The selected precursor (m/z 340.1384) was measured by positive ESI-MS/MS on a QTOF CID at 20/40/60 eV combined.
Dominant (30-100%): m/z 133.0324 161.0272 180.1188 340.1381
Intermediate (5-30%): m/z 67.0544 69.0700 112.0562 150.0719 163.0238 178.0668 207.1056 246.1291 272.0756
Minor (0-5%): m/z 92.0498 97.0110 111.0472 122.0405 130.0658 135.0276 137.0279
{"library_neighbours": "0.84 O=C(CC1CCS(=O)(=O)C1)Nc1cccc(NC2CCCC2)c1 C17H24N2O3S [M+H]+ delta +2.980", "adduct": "[M+H]+", "formula": "C17H22FNO3S", "fragments": "180.1188 C11H15FN+, 178.0668 C10H9FNO+, 161.0272 C6H9O3S+, 133.0324 C5H9O2S+, 112.0562 C6H7FN+", "name": "N-cyclopentyl-2-(1,1-dioxo-1lambda6-thiolan-3-yl)-N-(2-fluorophenyl)acetamide", "smiles": "O=C(CC1CCS(=O)(=O)C1)N(c1ccccc1F)C1CCCC1"}
